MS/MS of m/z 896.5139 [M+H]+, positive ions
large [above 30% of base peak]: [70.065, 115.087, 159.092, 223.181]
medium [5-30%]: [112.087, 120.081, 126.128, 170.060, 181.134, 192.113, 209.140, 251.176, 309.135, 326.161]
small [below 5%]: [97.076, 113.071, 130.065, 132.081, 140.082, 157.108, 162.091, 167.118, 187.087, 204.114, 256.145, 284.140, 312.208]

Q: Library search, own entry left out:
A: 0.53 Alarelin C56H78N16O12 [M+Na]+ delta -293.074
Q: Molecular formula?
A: C47H65N11O7
Q: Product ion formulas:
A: 187.087 C11H11N2O+, 170.060 C11H8NO+, 162.091 C10H12NO+, 159.092 C10H11N2+, 132.081 C9H10N+, 130.065 C9H8N+, 120.081 C8H10N+, 70.065 C4H8N+
Q: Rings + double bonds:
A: 21
Q: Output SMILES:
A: CC(=O)NC(Cc1ccccc1)C(=O)NC1CCCNC(=O)C(CCCN=C(N)N)NC(=O)C(Cc2c[nH]c3ccccc23)NC(=O)C(CC2CCCCC2)NC(=O)C2CCCN2C1=O
Q: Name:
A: PMX-53
Q: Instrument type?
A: Orbitrap ID-X
Q: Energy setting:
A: NCE 45
